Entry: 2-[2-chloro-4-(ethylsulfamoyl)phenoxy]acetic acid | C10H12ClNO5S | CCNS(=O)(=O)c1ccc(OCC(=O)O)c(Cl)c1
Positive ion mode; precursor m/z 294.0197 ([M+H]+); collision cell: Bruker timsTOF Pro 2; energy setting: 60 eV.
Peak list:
picco 72.9838 int. 17; picco 74.0152 int. 29 C6H2+; picco 75.0230 int. 100 C6H3+; picco 77.0388 int. 12 C6H5+; picco 79.0184 int. 30; picco 86.9998 int. 32; picco 94.0420 int. 21; picco 97.9921 int. 15; picco 99.0004 int. 41 C5H4Cl+; picco 107.0133 int. 16; picco 108.9850 int. 79 C6H2Cl+; picco 111.0002 int. 62 C6H4Cl+; picco 114.9955 int. 82; picco 125.9875 int. 55; picco 140.9728 int. 13; picco 142.9899 int. 30
Ion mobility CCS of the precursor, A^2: 164.5
